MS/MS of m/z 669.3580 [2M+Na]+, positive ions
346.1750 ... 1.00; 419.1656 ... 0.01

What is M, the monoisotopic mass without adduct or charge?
323.1845
Formula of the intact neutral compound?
C16H25N3O4
How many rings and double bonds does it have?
6
MS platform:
Bruker timsTOF Pro 2
Energy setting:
20 eV
Collision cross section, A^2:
261.3
